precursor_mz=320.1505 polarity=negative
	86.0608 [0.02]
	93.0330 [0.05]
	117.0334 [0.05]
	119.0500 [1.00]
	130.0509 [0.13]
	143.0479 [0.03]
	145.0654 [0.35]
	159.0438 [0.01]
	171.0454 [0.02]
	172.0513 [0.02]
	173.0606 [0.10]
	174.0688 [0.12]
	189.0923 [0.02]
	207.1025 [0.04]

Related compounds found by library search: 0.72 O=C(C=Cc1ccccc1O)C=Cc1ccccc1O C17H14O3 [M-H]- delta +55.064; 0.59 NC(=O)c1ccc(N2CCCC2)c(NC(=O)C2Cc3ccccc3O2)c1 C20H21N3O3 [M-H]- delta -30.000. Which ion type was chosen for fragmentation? [M-H]-. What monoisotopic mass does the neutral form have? 321.1576. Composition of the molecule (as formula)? C17H23NO5. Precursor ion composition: C17H22NO5-. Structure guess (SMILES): COc1ccc(CCCCC(=O)N2CCOCC2C(=O)O)cc1. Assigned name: 4-[5-(4-methoxyphenyl)pentanoyl]morpholine-3-carboxylic acid. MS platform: Bruker timsTOF Pro 2. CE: 60 eV. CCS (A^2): 177.6.
